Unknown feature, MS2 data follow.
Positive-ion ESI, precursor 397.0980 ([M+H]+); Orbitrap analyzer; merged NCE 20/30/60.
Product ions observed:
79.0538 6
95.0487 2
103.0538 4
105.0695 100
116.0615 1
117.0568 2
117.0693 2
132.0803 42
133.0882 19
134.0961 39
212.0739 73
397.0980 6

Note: [M+H]+ assumed; M = 397.0980 - 1.0073 = 396.0907 Da.
Accurate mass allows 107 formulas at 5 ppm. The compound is C18H21ClN2O4S (-0.8 ppm, 9 rings plus double bonds).
Explained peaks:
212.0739 C10H14NO2S+, loss of C8H8ClNO2
134.0961 C9H12N+, loss of C9H10ClNO4S
133.0882 C9H11N+, loss of C9H11ClNO4S
132.0803 C9H10N+, loss of C9H12ClNO4S
105.0695 C8H9+, loss of C10H13ClN2O4S
103.0538 C8H7+, loss of C10H15ClN2O4S
79.0538 C6H7+, loss of C12H15ClN2O4S
Substructure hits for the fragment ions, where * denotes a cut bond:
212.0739 *CN(CCc1ccccc1)S(C)(=O)=O
134.0961 *CN(*)CCc1ccccc1
133.0882 *CN(*)CCc1ccccc1
132.0803 *CN(*)CCc1ccccc1
Solution: N-(3-chloro-4-methoxyphenyl)-2-[(methylsulfonyl)(2-phenylethyl)amino]acetamide (C18H21ClN2O4S), SMILES N(C(=O)CN(CCc1ccccc1)S(C)(=O)=O)c1ccc(OC)c(Cl)c1.
